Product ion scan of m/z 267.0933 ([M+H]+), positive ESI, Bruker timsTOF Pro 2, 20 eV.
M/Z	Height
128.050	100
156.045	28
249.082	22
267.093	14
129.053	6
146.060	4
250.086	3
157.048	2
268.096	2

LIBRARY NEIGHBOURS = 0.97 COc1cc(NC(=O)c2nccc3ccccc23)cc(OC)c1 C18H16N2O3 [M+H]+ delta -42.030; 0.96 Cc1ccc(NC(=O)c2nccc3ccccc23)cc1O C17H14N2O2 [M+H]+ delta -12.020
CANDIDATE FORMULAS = C10H19ClN2O2S (+1.7 ppm), C16H11FN2O (+1.8 ppm), C8H18N4O2S2 (-4.1 ppm); 26 CHNOPSFCl formulas within 10 ppm
FORMULA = C16H11FN2O
PRECURSOR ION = C16H12FN2O+
FRAGMENTS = 249.082 C16H10FN2+, 156.045 C10H6NO+, 128.050 C9H6N+
SMILES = O=C(Nc1ccc(F)cc1)c1nccc2ccccc12
